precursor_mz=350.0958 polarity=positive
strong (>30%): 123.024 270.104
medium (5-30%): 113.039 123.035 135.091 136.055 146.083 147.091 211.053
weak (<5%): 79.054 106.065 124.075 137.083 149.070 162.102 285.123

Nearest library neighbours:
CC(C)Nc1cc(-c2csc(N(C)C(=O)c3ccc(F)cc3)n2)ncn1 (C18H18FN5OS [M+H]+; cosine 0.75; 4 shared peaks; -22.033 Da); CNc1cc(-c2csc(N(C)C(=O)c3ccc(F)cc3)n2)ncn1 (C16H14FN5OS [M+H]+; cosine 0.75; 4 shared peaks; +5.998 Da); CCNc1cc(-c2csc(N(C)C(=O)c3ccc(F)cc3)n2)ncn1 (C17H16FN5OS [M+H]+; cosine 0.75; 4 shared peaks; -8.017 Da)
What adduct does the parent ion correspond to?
[M+H]+
Which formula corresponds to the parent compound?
C16H16FN3O3S
What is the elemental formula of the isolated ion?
C16H17FN3O3S+
Which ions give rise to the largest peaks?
270.104 C15H13FN3O+; 211.053 C9H11N2O2S+; 162.102 C9H12N3+; 147.091 C9H11N2+; 146.083 C9H10N2+; 135.091 C8H11N2+; 123.024 C7H4FO+; 106.065 C7H8N+
Proposed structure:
c12cc(C)c(NC(=O)c3cccc(F)c3)cc1N(C)S(=O)(=O)N2C
Instrument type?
Orbitrap ID-X
Energy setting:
60% (normalized)
